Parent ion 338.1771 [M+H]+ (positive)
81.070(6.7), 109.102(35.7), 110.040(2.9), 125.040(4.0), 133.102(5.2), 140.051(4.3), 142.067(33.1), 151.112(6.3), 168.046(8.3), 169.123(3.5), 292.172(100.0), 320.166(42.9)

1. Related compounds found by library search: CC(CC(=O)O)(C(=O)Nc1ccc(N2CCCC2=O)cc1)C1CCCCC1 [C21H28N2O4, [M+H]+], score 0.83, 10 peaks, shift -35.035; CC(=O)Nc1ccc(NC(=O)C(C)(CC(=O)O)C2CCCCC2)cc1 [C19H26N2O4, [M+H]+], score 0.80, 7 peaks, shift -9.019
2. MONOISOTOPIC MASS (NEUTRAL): 337.1689
3. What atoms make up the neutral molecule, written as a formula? C18H24FNO4
4. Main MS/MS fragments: 320.166 C18H23FNO3+, 292.172 C17H23FNO2+, 168.046 C8H7FNO2+, 151.112 C10H15O+, 142.067 C7H9FNO+, 140.051 C7H7FNO+, 109.102 C8H13+, 81.070 C6H9+
5. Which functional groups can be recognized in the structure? carboxylic acid; amide; methoxy; benzene ring; aryl fluoride
6. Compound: 3-cyclohexyl-3-[(3-fluoro-5-methoxyphenyl)carbamoyl]-3-methylpropanoic acid
7. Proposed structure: COc1cc(F)cc(NC(=O)C(C)(CC(=O)O)C2CCCCC2)c1
8. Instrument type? Bruker timsTOF Pro 2
9. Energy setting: 20/40/60 eV combined
10. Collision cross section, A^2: 182.3
